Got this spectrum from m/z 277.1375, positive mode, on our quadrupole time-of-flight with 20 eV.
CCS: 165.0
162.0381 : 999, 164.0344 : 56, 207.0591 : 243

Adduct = [M+H]+
Formula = C15H20N2OS
Fragments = 207.0591 C10H11N2OS+; 162.0381 C9H8NS+
Smiles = CCC(C)(C)NC(=O)C(C)Sc1cccc(C#N)c1
